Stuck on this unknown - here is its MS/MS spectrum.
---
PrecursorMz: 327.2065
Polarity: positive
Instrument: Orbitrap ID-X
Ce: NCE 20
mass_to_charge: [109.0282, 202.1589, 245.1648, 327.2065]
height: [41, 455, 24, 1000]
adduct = [M+H]+
formula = C20H26N2O2
smiles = CCCCCCc1ccc(C(C)=NNC(=O)c2ccoc2C)cc1
